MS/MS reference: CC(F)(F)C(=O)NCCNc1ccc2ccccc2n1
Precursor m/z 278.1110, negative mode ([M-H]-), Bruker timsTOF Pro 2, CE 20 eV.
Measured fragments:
108.0264 / 2
143.0613 / 21
212.0826 / 41
258.1055 / 100
278.1112 / 58
